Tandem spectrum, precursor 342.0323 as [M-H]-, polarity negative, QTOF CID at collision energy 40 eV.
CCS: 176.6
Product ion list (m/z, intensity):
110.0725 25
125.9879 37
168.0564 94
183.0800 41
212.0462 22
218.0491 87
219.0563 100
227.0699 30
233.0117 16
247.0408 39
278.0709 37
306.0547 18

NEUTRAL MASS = 343.0394
FRAGMENTS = 306.0547 C13H12N3O4S-, 110.0725 C5H8N3-
FORMULA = C13H14ClN3O4S
RDBE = 8
SMILES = O=S(=O)(Nc1cc(C)nn1C)c1ccc(C(=O)OC)cc1Cl
